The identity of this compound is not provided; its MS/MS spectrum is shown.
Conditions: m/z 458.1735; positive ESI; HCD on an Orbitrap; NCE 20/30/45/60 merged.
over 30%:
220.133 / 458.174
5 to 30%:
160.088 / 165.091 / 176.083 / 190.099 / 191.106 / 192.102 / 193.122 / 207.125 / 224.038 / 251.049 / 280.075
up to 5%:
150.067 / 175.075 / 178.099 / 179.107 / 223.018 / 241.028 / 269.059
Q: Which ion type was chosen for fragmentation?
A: [M+H]+
Q: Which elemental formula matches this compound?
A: C23H27N3O5S
Q: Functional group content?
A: ester; methoxy; tertiary amine; benzene ring; thiophene; pyrimidine
Q: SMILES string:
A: CCOC(=O)c1sc2nc(CN3CCc4cc(OC)c(OC)cc4C3C)[nH]c(=O)c2c1C
